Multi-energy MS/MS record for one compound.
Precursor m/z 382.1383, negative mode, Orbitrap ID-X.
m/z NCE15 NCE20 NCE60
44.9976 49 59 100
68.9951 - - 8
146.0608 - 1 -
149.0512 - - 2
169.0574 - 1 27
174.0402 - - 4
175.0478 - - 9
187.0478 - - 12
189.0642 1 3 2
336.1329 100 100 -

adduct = [M+HCOO]-
formula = C17H18F3N3O
smiles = CC(NC(=O)Cn1nc(C(F)(F)F)cc1C1CC1)c1ccccc1
